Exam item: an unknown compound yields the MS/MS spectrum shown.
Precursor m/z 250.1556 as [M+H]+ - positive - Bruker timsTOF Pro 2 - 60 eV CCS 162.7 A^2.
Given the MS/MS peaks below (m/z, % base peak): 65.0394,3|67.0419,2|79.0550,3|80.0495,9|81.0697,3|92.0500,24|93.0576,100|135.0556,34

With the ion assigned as [M+H]+, the free molecule has mass 250.1556 - 1.0073 = 249.1483.
Neutral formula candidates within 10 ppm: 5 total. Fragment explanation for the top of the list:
C13H19N3O2 +2.4 ppm, 100%
C11H24NO3P -4.2 ppm, 22%
C12H24ClNO2 -4.9 ppm, 19%
C8H20ClN7 +5.8 ppm, 22%
Taking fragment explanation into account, C13H19N3O2 ranks highest (+2.4 ppm; RDBE 6).
What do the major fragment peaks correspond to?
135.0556 C7H7N2O+, loss of C6H13NO
93.0576 C6H7N+, loss of C7H13N2O2
92.0500 C6H6N+, loss of C7H14N2O2
80.0495 C5H6N+, loss of C8H14N2O2
65.0394 C5H5+, loss of C8H15N3O2
Interpreted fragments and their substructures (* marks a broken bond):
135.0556 *C(=O)NCc1cccnc1
93.0576 *Cc1cccnc1
92.0500 *Cc1cccnc1
80.0495 *c1cccnc1
Correct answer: n1cccc(CNC(=O)NC2(CO)CCCC2)c1 with formula C13H19N3O2
